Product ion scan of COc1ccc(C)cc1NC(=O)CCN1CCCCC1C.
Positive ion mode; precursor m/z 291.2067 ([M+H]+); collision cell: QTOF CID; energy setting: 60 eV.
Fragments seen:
strong (>30%): 112.113
medium (5-30%): 83.086 84.082
weak (<5%): 70.066
